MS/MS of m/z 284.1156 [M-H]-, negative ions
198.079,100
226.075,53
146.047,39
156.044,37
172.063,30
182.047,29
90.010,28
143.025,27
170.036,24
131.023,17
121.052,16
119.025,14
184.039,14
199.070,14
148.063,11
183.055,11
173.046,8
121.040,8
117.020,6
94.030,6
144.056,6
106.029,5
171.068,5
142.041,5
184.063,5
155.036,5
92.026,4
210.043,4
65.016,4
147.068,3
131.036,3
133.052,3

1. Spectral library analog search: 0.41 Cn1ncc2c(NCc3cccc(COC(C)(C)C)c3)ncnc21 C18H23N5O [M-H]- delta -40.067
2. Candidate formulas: C14H15N5O2 (+1.1 ppm), C14H23NOS2 (+2.7 ppm), C13H20ClN3O2 (-5.4 ppm), C10H23NO6S (-6.1 ppm), C10H21ClFN3O3 (-9.4 ppm); 21 CHNOPSFCl formulas within 10 ppm
3. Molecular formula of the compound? C14H15N5O2
4. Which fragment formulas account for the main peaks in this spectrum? 226.075 C11H8N5O-, 148.063 C6H6N5-, 146.047 C6H4N5-, 121.052 C5H5N4-, 117.020 C5HN4-
5. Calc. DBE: 10
6. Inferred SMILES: COc1ccc(Nc2ncnc3c2cnn3C)cc1OC
7. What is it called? N-(3,4-dimethoxyphenyl)-1-methyl-1H-pyrazolo[3,4-d]pyrimidin-4-amine
8. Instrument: Bruker timsTOF Pro 2
9. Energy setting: 60 eV
10. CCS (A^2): 169.4
